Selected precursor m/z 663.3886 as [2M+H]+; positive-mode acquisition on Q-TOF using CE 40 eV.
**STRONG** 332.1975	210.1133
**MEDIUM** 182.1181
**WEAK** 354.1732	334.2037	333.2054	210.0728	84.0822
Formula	C18H25N3O3
Precursor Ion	C36H51N6O6+
Fragments	332.1975 C18H26N3O3+; 210.1133 C11H16NO3+; 182.1181 C10H16NO2+
Smiles	CN(Cc1ccncc1)C(=O)C1CCCCN1C(=O)C1CCCO1
